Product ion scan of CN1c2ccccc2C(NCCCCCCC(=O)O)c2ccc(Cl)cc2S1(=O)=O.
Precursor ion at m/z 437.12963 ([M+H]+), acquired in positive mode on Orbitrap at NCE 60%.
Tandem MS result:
strong (>30%): 228.05775 [C14H11ClN+] 193.08887
medium (5-30%): 165.07013 [C13H9+] 122.06009 226.04216 [C14H9ClN+] 120.04445 213.03438 246.01433 [C13H9ClNS+] 192.08107 [C14H10N+] 94.06511 170.96687 [C7H4ClOS+] 230.04210 227.05005 55.05419 [C4H7+] 292.02011 [C14H11ClNO2S+] 239.04040 [C11H12ClN2S+] 257.00641 211.04540 [C13H9NS+]
weak (<5%): 214.04221 [C13H9ClN+] 238.03241 [C14H8NOS+]
